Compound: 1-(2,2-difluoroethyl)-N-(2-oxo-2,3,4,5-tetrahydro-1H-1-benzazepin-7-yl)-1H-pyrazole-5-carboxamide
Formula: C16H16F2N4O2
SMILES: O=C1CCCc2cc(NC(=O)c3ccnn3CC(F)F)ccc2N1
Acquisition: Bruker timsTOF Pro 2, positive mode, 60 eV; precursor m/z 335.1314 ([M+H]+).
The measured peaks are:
```
84.0248   20
119.0244   14 (C6H3N2O+)
130.0657   14 (C9H8N+)
131.0697   12
132.0764   11
139.0305   100 (C6H4FN2O+)
159.0370   43 (C6H5F2N2O+)
185.0714   44 (C11H9N2O+)
```
Ion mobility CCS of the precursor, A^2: 188.0
